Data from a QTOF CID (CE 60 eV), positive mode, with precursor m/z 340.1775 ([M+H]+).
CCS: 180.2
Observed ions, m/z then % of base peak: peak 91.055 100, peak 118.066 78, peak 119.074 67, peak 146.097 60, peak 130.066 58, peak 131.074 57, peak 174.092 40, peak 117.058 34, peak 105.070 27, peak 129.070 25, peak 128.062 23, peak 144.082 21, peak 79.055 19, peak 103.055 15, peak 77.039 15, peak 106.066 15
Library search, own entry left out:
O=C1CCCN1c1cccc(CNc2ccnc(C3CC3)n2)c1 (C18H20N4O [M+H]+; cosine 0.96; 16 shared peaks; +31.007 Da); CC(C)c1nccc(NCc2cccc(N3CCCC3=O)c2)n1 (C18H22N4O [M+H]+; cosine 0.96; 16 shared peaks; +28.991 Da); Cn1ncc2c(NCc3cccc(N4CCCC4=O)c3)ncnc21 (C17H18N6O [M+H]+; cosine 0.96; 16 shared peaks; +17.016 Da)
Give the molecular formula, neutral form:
C18H21N5O2
Fragment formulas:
146.097 C10H12N+, 130.066 C9H8N+, 119.074 C8H9N+, 118.066 C8H8N+, 91.055 C7H7+
Neutral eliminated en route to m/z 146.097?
C8H10N4O2
Diagnostic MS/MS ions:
91.055 = benzyl/tropylium
Which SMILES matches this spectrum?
CNc1nc(C)cc(C(=O)NCc2cccc(N3CCCC3=O)c2)n1
Which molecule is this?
6-methyl-2-(methylamino)-N-{[3-(2-oxopyrrolidin-1-yl)phenyl]methyl}pyrimidine-4-carboxamide
